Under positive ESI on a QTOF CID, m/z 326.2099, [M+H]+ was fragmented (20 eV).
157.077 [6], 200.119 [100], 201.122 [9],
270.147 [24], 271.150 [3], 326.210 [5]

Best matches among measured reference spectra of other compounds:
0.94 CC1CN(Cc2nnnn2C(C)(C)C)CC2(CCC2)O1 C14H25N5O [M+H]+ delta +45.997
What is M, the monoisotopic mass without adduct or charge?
325.2015
Which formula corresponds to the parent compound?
C17H23N7
What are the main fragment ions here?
270.147 C13H16N7+; 200.119 C12H14N3+; 157.077 C10H9N2+
Key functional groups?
tertiary amine, aniline nitrogen, nitrile, benzene ring, piperazine
Give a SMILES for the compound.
CC(C)(C)n1nnnc1CN1CCN(c2ccccc2C#N)CC1
